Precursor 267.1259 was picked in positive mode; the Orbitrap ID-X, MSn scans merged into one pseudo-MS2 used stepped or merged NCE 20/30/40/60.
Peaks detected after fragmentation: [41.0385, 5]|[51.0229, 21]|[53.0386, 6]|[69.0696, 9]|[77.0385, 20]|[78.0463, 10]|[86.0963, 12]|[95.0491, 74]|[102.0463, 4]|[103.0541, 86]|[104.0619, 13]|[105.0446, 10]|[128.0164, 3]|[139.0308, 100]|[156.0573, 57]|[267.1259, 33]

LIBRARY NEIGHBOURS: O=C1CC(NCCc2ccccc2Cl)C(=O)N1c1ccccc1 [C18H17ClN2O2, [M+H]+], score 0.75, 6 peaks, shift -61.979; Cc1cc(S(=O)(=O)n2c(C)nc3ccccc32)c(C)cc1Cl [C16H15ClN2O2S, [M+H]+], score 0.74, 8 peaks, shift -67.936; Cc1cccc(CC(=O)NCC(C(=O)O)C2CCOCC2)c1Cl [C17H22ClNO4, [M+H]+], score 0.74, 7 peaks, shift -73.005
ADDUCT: [M+H]+
FORMULA: C14H19ClN2O
DIAGNOSTIC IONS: 77.0385 = phenyl
SMILES: O=C(NCCc1cccc(Cl)c1)NCC1CCC1
